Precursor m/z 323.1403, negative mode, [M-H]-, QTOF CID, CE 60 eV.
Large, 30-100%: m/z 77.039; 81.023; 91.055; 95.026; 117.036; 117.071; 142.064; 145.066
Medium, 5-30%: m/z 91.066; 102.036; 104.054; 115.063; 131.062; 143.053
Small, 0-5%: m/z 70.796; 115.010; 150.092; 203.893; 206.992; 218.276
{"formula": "C19H20N2O3", "groups": "carboxylic acid; urea; benzene ring", "smiles": "O=C(NCc1cccc(C(=O)O)c1)NCC1CC1c1ccccc1", "name": "3-{[({[(1R,2R)-2-phenylcyclopropyl]methyl}carbamoyl)amino]methyl}benzoic acid"}
